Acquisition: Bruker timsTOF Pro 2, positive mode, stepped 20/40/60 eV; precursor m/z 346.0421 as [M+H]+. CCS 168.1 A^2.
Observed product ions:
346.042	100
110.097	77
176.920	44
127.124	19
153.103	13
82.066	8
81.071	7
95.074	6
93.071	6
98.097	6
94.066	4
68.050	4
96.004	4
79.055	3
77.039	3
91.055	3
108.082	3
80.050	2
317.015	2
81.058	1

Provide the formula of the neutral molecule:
C16H12ClN3O2S
In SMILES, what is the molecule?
C(NC(=O)c1cc[nH]c(=O)c1)c1cnc(-c2ccc(Cl)cc2)s1
